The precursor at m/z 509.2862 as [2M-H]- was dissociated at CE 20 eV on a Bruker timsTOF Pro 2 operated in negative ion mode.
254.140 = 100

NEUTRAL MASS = 255.1471
FORMULA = C13H21NO4
